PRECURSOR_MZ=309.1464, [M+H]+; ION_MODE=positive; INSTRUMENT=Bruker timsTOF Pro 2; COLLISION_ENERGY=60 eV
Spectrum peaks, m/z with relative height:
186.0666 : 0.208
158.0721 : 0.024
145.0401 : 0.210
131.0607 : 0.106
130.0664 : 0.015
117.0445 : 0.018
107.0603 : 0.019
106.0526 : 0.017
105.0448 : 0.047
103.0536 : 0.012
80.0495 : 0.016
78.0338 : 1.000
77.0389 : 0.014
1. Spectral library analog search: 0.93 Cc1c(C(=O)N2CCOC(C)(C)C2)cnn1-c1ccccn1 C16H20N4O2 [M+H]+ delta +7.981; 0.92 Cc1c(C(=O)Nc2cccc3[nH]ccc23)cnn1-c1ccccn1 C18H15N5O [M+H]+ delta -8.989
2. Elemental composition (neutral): C16H16N6O
3. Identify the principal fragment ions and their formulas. 186.0666 C10H8N3O+, 145.0401 C8H5N2O+, 78.0338 C5H4N+
4. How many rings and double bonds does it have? 12
5. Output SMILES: Cc1c(C(=O)NC2(c3ncc[nH]3)CC2)cnn1-c1ccccn1
